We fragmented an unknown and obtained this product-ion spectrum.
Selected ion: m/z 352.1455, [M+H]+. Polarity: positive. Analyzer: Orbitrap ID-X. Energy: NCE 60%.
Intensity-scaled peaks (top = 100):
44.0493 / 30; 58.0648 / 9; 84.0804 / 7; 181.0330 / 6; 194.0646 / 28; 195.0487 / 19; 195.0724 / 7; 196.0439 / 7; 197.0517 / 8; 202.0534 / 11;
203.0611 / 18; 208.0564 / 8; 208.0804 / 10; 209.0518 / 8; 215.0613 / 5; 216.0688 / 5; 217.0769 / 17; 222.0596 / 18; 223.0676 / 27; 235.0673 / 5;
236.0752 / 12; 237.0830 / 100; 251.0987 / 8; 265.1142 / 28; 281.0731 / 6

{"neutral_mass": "351.1394", "precursor_ion": "C17H20F2N3O3+", "fragments": "265.1142 C14H15F2N2O+, 237.0830 C12H11F2N2O+, 44.0493 C2H6N+", "formula": "C17H19F2N3O3", "rdbe": "9", "class": "Quinolines and derivatives / Quinoline carboxylic acids", "groups": "carboxylic acid, secondary amine, aniline nitrogen, benzene ring, pyridine, piperazine, aryl fluoride", "smiles": "CCn1cc(C(=O)O)c(=O)c2cc(F)c(N3CCNC(C)C3)c(F)c21", "name": "lomefloxacin"}
